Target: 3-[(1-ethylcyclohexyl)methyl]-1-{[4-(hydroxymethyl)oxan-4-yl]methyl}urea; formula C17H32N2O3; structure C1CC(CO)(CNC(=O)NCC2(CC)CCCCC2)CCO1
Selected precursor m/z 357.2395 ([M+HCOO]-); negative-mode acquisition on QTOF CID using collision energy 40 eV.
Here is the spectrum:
dominant [over 30%]: 113.0605 [C6H9O2-] 114.0909 [C6H12NO-] 144.1022 [C7H14NO2-] 311.2352 [C17H31N2O3-]. intermediate [5 to 30%]: 96.0815 [C6H10N-] 112.0760 [C6H10NO-] 170.0817 [C8H12NO3-]. minor [up to 5%]: 83.0485 [C5H7O-] 108.0813 [C7H10N-].
CCS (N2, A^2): 190.7
